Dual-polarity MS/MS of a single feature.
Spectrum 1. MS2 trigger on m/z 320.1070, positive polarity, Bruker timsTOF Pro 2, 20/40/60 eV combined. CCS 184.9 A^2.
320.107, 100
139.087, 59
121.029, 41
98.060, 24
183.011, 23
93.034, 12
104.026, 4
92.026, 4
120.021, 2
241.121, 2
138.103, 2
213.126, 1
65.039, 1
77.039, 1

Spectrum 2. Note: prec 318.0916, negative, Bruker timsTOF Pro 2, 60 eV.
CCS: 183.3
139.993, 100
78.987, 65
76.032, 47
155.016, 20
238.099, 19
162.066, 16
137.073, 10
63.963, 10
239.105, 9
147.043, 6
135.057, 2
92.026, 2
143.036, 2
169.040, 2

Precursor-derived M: 319.0997 from 320.1070 as [M+H]+; 319.0989 from 318.0916 as [M-H]-.
1. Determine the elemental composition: C15H17N3O3S
2. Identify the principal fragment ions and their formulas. from the [M-H]- precursor, 238.099 C14H12N3O-; 162.066 C8H8N3O-; 155.016 C7H7O2S-; 78.987 CH3O2S-; 76.032 C6H4-
3. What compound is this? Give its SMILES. c1cc(S(C)(=O)=O)ccc1C(=O)Nc1cc(CC)nc(C)n1
4. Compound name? N-(6-ethyl-2-methylpyrimidin-4-yl)-4-methanesulfonylbenzamide
